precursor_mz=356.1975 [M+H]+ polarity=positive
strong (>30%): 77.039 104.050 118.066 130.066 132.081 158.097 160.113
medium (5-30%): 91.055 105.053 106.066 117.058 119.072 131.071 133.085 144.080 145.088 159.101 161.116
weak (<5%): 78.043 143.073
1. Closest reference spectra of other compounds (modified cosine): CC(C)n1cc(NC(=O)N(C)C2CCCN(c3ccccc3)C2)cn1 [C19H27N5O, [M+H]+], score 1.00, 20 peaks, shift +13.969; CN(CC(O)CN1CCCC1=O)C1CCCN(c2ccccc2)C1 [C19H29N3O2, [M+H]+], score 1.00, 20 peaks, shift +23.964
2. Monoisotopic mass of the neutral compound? 355.1896
3. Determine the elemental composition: C20H25N3O3
4. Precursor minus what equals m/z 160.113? C9H12N2O3
5. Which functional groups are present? amide, aniline nitrogen, benzene ring, piperidine
6. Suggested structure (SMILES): O=C(NC1CCCN(c2ccccc2)C1)c1coc(C2CCOCC2)n1
7. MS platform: Bruker timsTOF Pro 2
8. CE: 60 eV
9. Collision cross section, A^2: 193.8
